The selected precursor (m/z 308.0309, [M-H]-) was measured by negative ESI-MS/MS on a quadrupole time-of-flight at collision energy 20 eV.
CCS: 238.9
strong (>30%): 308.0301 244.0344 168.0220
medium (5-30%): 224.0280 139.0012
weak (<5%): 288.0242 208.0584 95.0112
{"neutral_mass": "309.0380", "fragments": "244.0344 C11H9ClF2NO-; 224.0280 C11H8ClFNO-; 168.0220 C8H7ClNO-", "formula": "C12H11ClF3NO3", "groups": "carboxylic acid, amide, benzene ring, trifluoromethyl, aryl chloride", "name": "3-[(2-chloro-3-methylphenyl)formamido]-4,4,4-trifluorobutanoic acid", "smiles": "Cc1cccc(C(=O)NC(CC(=O)O)C(F)(F)F)c1Cl"}
